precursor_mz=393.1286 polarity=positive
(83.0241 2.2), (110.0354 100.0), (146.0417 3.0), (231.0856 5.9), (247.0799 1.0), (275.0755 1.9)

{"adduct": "[M+H]+", "neutral_mass": "392.1209", "candidate_formulas": "C17H15F3N6O2 (+1.2 ppm), C13H17N10O3P (-2.4 ppm), C23H13FN6 (+7.0 ppm), C16H29Cl2F2O2P (-9.4 ppm); 160 CHNOPSFCl formulas within 10 ppm", "formula": "C17H15F3N6O2", "fragments": "231.0856 C9H10F3N4+, 146.0417 C6H6F2NO+, 110.0354 C4H4N3O+", "smiles": "Cn1cnc(C(=O)N2CCC(c3nc(-c4ccccc4)no3)(C(F)(F)F)C2)n1", "instrument": "Bruker timsTOF Pro 2", "collision_energy": "40 eV", "ccs": "187.5"}
